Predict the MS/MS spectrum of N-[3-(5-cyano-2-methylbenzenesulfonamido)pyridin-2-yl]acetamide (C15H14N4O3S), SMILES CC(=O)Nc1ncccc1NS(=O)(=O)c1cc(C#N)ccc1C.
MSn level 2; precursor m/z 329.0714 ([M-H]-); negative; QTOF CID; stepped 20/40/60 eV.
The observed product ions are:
116.051;100 (C8H6N-)
180.013;50 (C8H6NO2S-)
287.061;54 (C13H11N4O2S-)
329.072;90 (C15H13N4O3S-)
Collision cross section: 171.2
